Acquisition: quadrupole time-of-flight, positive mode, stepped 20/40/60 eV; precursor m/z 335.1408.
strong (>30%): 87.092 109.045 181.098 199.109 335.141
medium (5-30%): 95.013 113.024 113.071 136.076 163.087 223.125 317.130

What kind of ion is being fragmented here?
[M+H]+
Formula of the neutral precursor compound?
C17H19FN2O4
Major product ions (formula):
317.130 C17H18FN2O3+; 113.024 C5H5O3+; 109.045 C7H6F+; 95.013 C5H3O2+; 87.092 C4H11N2+
Elucidated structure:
O=C(Cc1ccccc1F)N1CCN(C(=O)C2(C(=O)O)CC2)CC1
